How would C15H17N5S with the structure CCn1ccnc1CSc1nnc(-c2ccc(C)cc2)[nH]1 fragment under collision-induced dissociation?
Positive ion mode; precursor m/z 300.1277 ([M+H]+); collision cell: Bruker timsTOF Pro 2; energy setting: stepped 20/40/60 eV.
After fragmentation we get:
mz | INTENSITY | assignment
81.046 | 27 | C4H5N2+
82.054 | 7 | C4H6N2+
109.077 | 95 | C6H9N2+
141.049 | 5 | C6H9N2S+
160.088 | 4 | C9H10N3+
300.129 | 100 | C15H18N5S+
Ion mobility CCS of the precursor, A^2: 172.9
